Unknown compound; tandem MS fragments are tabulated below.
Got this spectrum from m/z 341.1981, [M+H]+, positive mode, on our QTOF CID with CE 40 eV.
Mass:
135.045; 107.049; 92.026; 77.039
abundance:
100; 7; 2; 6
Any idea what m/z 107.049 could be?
C7H7O+
How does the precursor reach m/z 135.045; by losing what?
C11H18N4
From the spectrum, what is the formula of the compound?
C19H24N4O2
Q: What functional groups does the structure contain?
amide, methoxy, aniline nitrogen, benzene ring
Annotated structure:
COc1ccc(C(=O)N2CCCN(c3nc(C)cnc3C)CC2)cc1
